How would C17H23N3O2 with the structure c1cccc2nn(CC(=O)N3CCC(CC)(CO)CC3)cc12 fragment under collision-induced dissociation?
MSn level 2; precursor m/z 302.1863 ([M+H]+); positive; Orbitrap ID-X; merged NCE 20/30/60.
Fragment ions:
mz, RA
126.1276, 100.0
302.1864, 58.9
131.0602, 21.0
142.1226, 14.4
156.1382, 10.2
103.0539, 8.1
124.1119, 7.5
56.0493, 7.3
70.0648, 5.0
58.0649, 4.6
82.0648, 4.5
177.0659, 3.9
96.0805, 3.4
67.0540, 3.3
